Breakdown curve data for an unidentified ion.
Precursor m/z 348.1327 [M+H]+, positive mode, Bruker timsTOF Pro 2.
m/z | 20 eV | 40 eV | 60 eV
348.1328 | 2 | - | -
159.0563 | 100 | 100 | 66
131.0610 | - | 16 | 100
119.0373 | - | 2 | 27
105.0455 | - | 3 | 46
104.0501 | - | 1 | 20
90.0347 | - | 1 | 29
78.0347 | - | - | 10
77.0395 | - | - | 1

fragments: 159.0563 C9H7N2O+
formula: C18H16F3N3O
smiles: Cc1nc(C(=O)N(C)Cc2cccc(C(F)(F)F)c2)c2ccccn12
